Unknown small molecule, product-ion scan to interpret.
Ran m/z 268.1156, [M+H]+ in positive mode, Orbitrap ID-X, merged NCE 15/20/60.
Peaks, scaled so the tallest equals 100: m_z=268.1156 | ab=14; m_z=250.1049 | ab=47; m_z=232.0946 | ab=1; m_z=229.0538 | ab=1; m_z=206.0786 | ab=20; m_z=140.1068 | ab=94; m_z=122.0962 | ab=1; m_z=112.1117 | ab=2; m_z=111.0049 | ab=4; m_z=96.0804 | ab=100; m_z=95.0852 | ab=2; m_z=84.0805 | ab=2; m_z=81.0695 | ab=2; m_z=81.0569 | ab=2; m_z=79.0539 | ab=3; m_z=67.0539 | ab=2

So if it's [M+H]+, the molecule itself is 268.1156 - 1.0073 = 267.1083 Da.
Taking C11H16F3NO3 from the 8 candidates at 5 ppm (+0.4 ppm error, RDBE 3).
The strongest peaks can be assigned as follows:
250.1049 C11H15F3NO2+, loss of water (H2O)
206.0786 C9H11F3NO+, loss of C2H6O2
140.1068 C8H14NO+, loss of C3H3F3O2
111.0049 C3H2F3O+, loss of C8H15NO2
96.0804 C6H10N+, loss of C5H7F3O3
Formula C11H16F3NO3 - structure C1C(CCC(=O)O)CCCN1C(=O)CC(F)(F)F.
